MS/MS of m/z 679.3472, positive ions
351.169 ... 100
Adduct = [2M+Na]+
Neutral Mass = 328.1787
Formula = C19H24N2O3
Instrument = Bruker timsTOF Pro 2
Collision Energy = 60 eV
Ccs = 254.6
